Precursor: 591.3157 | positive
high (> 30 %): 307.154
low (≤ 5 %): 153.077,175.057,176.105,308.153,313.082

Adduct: [2M+Na]+
Neutral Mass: 284.1637
Formula: C16H20N4O
Smiles: Cc1n[nH]c(CC(=O)N2CC(C)(C)C2c2ccccc2)n1
Instrument: Bruker timsTOF Pro 2
Collision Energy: 40 eV
Ccs: 246.3
